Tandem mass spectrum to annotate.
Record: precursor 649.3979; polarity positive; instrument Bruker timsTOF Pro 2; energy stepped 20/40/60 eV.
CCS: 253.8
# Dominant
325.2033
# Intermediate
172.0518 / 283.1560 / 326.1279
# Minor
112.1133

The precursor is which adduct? [2M+H]+. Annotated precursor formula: C38H49N8O2+. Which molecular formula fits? C19H24N4O. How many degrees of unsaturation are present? 10. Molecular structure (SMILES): N1(C(=O)c2cccc(-n3cncn3)c2)CCCC(C)(C)C1CC=C. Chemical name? 3,3-dimethyl-2-(prop-2-en-1-yl)-1-[3-(1H-1,2,4-triazol-1-yl)benzoyl]piperidine.
